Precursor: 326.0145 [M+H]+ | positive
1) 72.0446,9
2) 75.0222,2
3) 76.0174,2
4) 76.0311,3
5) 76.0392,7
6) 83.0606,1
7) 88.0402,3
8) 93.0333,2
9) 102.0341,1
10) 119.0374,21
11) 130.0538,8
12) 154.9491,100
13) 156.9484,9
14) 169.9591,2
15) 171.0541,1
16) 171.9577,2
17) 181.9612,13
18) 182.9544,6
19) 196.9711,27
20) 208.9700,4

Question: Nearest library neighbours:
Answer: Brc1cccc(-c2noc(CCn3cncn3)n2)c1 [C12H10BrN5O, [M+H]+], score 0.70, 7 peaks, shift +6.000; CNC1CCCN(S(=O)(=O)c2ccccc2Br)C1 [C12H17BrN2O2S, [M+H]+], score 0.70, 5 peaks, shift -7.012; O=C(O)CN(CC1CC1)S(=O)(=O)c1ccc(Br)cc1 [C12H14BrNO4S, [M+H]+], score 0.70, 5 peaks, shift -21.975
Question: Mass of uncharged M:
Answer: 325.0062
Question: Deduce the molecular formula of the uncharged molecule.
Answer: C12H12BrN3O3
Question: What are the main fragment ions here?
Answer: 196.9711 C7H6BrN2+; 154.9491 C6H4Br+; 130.0538 C8H6N2+; 76.0392 C2H6NO2+; 72.0446 C3H6NO+
Question: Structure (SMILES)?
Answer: O=C(CO)NCCc1nc(-c2cccc(Br)c2)no1
Question: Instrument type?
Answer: Bruker timsTOF Pro 2
Question: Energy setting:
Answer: 60 eV
